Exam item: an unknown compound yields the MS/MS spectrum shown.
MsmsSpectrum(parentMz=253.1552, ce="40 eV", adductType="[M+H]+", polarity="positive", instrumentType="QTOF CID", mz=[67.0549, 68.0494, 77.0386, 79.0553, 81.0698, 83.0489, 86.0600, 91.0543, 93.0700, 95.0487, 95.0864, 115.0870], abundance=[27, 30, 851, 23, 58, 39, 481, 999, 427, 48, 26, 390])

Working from [M+H]+: M = 253.1552 - 1.0073 = 252.1479 Da.
Within 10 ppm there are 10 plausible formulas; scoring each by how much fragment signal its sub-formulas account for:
C13H20N2O3 +2.1 ppm, 100%
C7H21N6O2P +6.2 ppm, 31%
C11H17FN6 -7.7 ppm, 100%
Fragment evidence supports C13H20N2O3 and C11H17FN6 equally; accepted formula C13H20N2O3 at +2.1 ppm with RDBE 5.
Key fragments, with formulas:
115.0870 C5H11N2O+, loss of C8H10O2
93.0700 C7H9+, loss of C6H12N2O3
91.0543 C7H7+, loss of C6H14N2O3
86.0600 C4H8NO+, loss of C9H13NO2
77.0386 C6H5+, loss of C7H16N2O3
Interpreted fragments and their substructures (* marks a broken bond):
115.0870 *N1CC(C(=O)NC)C1
Confirmed: C1COCCC12CC2C(=O)N1CC(C(=O)NC)C1 (C13H20N2O3).
